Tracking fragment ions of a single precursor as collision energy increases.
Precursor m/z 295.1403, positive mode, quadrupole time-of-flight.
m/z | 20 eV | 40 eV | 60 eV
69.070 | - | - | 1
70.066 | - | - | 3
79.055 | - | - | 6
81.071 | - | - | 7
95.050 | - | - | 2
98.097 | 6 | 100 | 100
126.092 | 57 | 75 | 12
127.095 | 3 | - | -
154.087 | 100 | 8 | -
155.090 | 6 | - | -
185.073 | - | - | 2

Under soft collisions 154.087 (C8H12NO2+) leads; under hard collisions 98.097 (C6H12N+) leads.
{"adduct": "[M+H]+", "fragments": "154.087 C8H12NO2+; 126.092 C7H12NO+; 98.097 C6H12N+", "formula": "C13H18N4O4", "smiles": "O=C(O)Cn1ccc(NC(=O)CN2CCCCCC2=O)n1"}
